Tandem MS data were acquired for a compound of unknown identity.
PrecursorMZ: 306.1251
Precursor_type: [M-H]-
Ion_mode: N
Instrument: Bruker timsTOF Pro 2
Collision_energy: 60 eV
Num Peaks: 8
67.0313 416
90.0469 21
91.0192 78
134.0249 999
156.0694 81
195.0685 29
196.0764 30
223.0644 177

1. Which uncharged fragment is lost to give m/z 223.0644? C4H7N2
2. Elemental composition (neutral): C18H17N3O2
3. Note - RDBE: 12
4. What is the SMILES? COc1cccc(NC(=O)c2ccc(Cn3ccnc3)cc2)c1
